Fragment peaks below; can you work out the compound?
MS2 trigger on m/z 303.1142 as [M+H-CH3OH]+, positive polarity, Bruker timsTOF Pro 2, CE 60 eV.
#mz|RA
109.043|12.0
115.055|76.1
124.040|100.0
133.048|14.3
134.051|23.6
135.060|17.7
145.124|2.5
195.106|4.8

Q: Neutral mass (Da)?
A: 334.1329
Q: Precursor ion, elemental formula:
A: C16H16FN2O3+
Q: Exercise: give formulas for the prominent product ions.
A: 195.106 C11H14FNO+; 135.060 C9H8F+; 134.051 C9H7F+; 124.040 C6H6NO2+; 115.055 C9H7+; 109.043 C7H6F+
Q: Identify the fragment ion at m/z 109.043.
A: C7H6F+
Q: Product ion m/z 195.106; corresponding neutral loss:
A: C5H2NO2
Q: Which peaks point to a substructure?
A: 109.043 = fluorobenzyl
Q: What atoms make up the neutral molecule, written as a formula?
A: C17H19FN2O4
Q: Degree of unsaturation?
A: 9
Q: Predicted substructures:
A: ester, amide, methoxy, benzene ring, aryl fluoride
Q: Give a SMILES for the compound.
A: C(=O)(NCC(Cc1ccccc1F)C(=O)OC)c1ncoc1CC
